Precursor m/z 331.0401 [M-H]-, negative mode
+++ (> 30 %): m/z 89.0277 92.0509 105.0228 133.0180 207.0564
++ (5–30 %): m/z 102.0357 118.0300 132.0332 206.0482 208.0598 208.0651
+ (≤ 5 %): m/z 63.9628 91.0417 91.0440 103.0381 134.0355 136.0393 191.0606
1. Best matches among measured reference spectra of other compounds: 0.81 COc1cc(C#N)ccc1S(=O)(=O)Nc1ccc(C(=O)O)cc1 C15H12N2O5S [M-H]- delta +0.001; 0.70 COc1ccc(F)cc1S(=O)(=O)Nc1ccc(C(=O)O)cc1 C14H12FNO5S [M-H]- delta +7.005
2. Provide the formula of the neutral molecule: C15H12N2O5S
3. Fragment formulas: 118.0300 C7H4NO-; 102.0357 C7H4N-; 92.0509 C6H6N-; 91.0440 C6H5N-; 89.0277 C6H3N-
4. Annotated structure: N#Cc1ccc(S(=O)(=O)Nc2cccc(C(=O)O)c2)c(OC)c1
5. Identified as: 3-(4-cyano-2-methoxybenzenesulfonamido)benzoic acid
6. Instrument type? Bruker timsTOF Pro 2
7. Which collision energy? 60 eV
8. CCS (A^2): 171.2
